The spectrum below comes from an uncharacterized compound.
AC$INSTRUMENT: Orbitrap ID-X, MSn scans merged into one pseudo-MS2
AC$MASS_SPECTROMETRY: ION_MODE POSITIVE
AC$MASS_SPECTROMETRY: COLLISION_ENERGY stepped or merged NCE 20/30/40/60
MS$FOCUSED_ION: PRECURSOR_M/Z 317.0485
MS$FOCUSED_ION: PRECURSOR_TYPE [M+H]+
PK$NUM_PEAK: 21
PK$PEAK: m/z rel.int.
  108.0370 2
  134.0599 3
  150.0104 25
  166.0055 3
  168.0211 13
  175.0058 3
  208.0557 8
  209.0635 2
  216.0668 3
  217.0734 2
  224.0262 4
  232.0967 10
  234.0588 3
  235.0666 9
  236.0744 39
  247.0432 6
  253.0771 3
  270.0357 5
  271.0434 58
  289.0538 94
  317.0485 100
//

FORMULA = C16H10ClFN2O2
SMILES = c1(Cl)cccc2c(Nc3ccc(F)cc3)cc(C(=O)O)nc12
